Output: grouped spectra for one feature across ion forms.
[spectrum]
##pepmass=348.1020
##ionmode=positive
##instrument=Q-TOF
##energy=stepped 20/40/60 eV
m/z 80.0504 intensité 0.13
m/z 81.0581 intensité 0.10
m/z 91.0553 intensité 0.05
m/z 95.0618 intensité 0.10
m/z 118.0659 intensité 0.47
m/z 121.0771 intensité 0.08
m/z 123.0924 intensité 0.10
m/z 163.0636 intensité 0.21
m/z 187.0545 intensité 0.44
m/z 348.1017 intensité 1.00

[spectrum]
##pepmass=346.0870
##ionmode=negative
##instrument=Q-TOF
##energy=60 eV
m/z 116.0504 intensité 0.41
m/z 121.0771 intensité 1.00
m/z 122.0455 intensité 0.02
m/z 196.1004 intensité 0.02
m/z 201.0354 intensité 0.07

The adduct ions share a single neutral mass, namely 347.0947 from 348.1020 as [M+H]+, 347.0943 from 346.0870 as [M-H]-.
Question: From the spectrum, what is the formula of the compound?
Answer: C16H17N3O4S
Question: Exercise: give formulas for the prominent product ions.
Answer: from the [M+H]+ precursor, 163.0636 C9H9NO2+; 123.0924 C7H11N2+; 121.0771 C7H9N2+; 118.0659 C8H8N+; 95.0618 C5H7N2+
Question: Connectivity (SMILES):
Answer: O=S(=O)(c1cc(C2CC2)nn1C)N1c2ccccc2CC1C(=O)O
